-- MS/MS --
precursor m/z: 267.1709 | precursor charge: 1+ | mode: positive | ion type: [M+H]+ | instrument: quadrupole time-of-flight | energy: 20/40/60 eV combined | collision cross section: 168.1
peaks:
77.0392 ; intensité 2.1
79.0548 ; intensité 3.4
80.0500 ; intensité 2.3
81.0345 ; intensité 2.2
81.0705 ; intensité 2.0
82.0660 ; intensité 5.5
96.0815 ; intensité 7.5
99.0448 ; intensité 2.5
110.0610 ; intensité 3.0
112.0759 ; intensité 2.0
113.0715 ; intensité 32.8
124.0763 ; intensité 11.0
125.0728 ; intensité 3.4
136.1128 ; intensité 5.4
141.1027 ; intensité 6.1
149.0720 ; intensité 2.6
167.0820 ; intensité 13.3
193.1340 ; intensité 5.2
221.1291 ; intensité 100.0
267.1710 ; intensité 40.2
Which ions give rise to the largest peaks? 221.1291 C12H17N2O2+; 167.0820 C8H11N2O2+; 113.0715 C5H9N2O+. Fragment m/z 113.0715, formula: C5H9N2O+. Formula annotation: C14H22N2O3. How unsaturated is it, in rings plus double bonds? 5. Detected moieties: amide; lactam; pyrrolidine. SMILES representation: CCOC1CC(C(=O)N2CCC3(CNC(=O)C3)C2)C1.
